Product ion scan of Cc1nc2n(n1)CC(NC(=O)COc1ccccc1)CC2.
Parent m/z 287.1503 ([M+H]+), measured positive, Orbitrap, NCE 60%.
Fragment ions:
m/z (Th)	relative abundance
56.0494	11
68.0493	11
95.0490	10
97.0633	44
110.0712	44
134.0712	55
136.0869	100
151.0978	46
